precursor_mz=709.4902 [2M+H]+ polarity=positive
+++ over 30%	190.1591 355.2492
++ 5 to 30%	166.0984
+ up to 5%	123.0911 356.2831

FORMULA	C21H30N4O
FRAGMENTS	355.2492 C21H31N4O+, 190.1591 C13H20N+, 166.0984 C8H12N3O+
RDBE	9
SMILES	c1(C(C)(C)C)ccc2c(c1)CN(C(=O)NC(C)Cc1cc(C)[nH]n1)CC2
INSTRUMENT	Bruker timsTOF Pro 2
COLLISION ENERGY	40 eV
CCS	276.3
